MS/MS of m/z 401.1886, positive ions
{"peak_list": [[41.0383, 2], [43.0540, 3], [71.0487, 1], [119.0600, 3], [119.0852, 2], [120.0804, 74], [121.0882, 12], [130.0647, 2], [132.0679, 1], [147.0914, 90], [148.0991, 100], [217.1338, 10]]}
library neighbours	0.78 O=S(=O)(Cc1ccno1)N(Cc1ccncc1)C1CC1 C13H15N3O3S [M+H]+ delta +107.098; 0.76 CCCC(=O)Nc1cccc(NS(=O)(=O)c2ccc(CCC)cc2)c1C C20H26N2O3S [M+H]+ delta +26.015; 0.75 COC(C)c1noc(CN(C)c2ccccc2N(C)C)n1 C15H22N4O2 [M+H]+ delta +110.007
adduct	[M+H]+
formula	C22H28N2O3S
precursor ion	C22H29N2O3S+
fragments	217.1338 C13H17N2O+; 148.0991 C9H12N2+; 147.0914 C9H11N2+; 121.0882 C8H11N+; 120.0804 C8H10N+; 43.0540 C3H7+
smiles	Cc1cc(C)c(S(=O)(=O)Nc2ccc3c(c2)N(C(=O)C(C)C)CCC3)cc1C
instrument	Orbitrap ID-X
collision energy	NCE 60%
